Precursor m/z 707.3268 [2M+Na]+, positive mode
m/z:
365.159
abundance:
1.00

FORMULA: C18H22N4O3
FRAGMENTS: 365.159 C18H22N4NaO3+
INSTRUMENT: Bruker timsTOF Pro 2
COLLISION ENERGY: 40 eV
CCS: 272.6
